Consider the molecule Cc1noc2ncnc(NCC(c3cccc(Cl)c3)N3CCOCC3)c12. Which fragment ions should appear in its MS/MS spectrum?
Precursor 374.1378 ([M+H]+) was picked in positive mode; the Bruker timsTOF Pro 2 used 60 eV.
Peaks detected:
strong (>30%): 107.024 125.016 138.024 149.016 162.011
medium (5-30%): 79.029 82.029 137.016 140.050 141.058 176.027 202.031
Ion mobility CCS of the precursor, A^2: 188.0
